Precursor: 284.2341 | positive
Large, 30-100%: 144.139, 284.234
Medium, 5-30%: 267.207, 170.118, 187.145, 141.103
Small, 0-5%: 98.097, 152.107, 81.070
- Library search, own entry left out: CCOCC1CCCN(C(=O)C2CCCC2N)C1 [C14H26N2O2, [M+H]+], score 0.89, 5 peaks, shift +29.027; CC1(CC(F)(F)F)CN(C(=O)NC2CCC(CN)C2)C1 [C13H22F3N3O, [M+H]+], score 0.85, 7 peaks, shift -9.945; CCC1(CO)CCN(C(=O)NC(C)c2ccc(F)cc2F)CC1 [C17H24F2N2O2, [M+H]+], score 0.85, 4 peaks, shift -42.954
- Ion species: [M+H]+
- Formula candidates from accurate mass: C15H29N3O2 (+3.0 ppm), C8H26FN9O (+8.4 ppm), C10H27F2N7 (-9.8 ppm)
- Which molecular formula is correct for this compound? C15H29N3O2
- Major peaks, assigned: 267.207 C15H27N2O2+; 187.145 C9H19N2O2+; 170.118 C9H16NO2+; 152.107 C9H14NO+; 144.139 C8H18NO+; 141.103 C7H13N2O+; 98.097 C6H12N+
- Report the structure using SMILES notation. NCC1CCC(NC(=O)N2CCCC(CCO)CC2)C1
- Instrument: Bruker timsTOF Pro 2
- Energy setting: 20 eV
